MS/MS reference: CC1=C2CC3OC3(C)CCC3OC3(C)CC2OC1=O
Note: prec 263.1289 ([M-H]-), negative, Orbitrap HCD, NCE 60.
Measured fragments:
DOMINANT [30-100%]: m/z 201.1278 [C14H17O-], 147.0449, 57.0342, 151.1126, 219.1377 [C14H19O2-], 175.1118 [C12H15O-]
INTERMEDIATE [5-30%]: m/z 41.0029, 149.0968
